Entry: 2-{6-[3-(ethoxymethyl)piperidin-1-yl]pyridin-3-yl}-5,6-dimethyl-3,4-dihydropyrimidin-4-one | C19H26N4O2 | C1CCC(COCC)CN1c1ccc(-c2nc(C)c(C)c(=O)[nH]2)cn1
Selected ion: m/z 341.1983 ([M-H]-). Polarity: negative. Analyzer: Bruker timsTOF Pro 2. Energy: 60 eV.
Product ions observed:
(120.0452 5) (213.0780 47) [C11H9N4O-] (227.0946 80) [C12H11N4O-] (239.0946 100) [C13H11N4O-] (253.1114 28) [C14H13N4O-] (279.1215 4)
Collision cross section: 199.7
